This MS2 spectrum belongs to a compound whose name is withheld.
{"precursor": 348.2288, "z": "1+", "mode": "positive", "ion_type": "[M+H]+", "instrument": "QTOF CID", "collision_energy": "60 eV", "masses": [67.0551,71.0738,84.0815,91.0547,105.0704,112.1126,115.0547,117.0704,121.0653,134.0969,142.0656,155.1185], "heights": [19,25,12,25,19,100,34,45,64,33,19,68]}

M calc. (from [M+H]+): 348.2288 - 1.0073 = 347.2215 Da
Entry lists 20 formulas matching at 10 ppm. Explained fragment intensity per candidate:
C12H29N9OS -0.2 ppm, 69%
C19H29N3O3 +1.8 ppm, 91%
C13H30N7O2P +4.8 ppm, 69%
C15H25N9O +9.6 ppm, 91%
C24H29NO -9.8 ppm, 76%
Fragment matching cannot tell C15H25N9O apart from C19H29N3O3; the correct formula is C19H29N3O3 (+1.8 ppm, RDBE 7).
The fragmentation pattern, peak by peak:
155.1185 C8H15N2O+, loss of C11H15NO2
134.0969 C9H12N+, loss of C10H18N2O3
121.0653 C8H9O+, loss of C11H21N3O2
117.0704 C9H9+, loss of C10H21N3O3
115.0547 C9H7+, loss of C10H23N3O3
112.1126 C7H14N+, loss of C12H16N2O3
71.0738 C4H9N+, loss of C15H21N2O3
The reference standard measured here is methyl 3-({[(1R,3S)-3-(dimethylamino)cyclopentyl]carbamoyl}amino)-2-methyl-2-phenylpropanoate, C19H29N3O3, COC(=O)C(C)(CNC(=O)NC1CCC(N(C)C)C1)c1ccccc1.
